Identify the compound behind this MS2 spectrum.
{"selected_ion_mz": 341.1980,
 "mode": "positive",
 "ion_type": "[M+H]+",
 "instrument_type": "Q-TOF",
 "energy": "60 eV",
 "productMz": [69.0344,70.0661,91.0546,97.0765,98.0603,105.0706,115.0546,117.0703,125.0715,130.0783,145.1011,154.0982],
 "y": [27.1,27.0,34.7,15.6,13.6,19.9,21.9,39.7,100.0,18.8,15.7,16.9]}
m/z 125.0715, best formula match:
C6H9N2O+
Can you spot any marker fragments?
91.0546 = benzyl/tropylium, 70.0661 = pyrrolinium (proline/pyrrolidine immonium)
Give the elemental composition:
C19H24N4O2
Present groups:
urea; benzene ring; pyrrolidine
Molecular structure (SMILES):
Cc1noc(C2CCN(C(=O)NC3CCc4ccccc4CC3)C2)n1
Title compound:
3-(3-methyl-1,2,4-oxadiazol-5-yl)-N-{6,7,8,9-tetrahydro-5H-benzo[7]annulen-7-yl}pyrrolidine-1-carboxamide
